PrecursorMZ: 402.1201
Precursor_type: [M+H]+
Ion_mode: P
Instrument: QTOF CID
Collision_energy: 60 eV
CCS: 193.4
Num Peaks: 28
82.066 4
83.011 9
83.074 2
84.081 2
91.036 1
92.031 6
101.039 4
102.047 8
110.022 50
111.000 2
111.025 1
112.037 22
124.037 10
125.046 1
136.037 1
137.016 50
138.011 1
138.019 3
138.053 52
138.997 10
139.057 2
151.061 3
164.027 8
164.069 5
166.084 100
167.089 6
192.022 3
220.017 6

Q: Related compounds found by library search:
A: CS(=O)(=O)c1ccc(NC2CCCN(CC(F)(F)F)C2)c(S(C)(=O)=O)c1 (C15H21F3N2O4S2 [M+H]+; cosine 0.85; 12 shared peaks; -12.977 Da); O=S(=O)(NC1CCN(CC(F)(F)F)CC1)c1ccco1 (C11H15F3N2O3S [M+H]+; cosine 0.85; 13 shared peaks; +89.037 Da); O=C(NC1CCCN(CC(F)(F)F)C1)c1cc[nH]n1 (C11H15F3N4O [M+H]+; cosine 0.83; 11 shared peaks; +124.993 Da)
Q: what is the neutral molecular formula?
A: C18H19ClF3N3O2
Q: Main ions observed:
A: 166.084 C7H11F3N+, 138.053 C5H7F3N+, 124.037 C4H5F3N+, 112.037 C3H5F3N+, 110.022 C3H3F3N+
Q: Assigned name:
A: 2-[2-(4-chlorophenyl)-1,3-oxazol-4-yl]-N-[1-(2,2,2-trifluoroethyl)piperidin-3-yl]acetamide
Q: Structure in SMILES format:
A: c1oc(-c2ccc(Cl)cc2)nc1CC(=O)NC1CCCN(CC(F)(F)F)C1
